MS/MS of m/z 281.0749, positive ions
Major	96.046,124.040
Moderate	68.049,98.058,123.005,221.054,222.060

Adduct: [M+H]+
Neutral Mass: 280.0671
Candidate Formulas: C10H11F3N2O4 (+1.9 ppm), C8H16N4O3S2 (+4.4 ppm), C10H12ClF3N4 (-9.4 ppm); 45 CHNOPSFCl formulas within 10 ppm
Formula: C10H11F3N2O4
Smiles: Cc1nc(C)c(C(=O)NC(CC(=O)O)C(F)(F)F)o1
Instrument: Bruker timsTOF Pro 2
Collision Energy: 40 eV
